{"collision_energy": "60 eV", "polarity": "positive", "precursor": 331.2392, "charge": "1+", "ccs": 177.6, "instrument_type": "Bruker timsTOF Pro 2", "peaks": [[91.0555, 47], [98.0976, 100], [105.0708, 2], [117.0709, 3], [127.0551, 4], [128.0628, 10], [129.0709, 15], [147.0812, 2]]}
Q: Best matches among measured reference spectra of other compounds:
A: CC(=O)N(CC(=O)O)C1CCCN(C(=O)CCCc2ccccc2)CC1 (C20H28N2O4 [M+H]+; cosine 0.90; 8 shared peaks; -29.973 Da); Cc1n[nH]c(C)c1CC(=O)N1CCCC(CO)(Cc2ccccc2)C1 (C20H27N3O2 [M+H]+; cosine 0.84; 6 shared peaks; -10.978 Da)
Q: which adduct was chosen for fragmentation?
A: [M+H]+
Q: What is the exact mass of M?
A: 330.2307
Q: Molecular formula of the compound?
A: C20H30N2O2
Q: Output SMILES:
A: O=C(CCCc1ccccc1)N1CCC(CN2CCOCC2)CC1
